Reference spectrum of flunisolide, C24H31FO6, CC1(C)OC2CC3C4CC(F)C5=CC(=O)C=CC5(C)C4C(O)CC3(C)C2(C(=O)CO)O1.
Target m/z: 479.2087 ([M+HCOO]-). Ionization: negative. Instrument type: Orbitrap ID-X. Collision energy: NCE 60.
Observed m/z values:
s >30% | 44.998
m 5-30% | 157.065 [C11H9O-]
w <5% | 107.050 [C7H7O-] 135.045 [C8H7O2-]
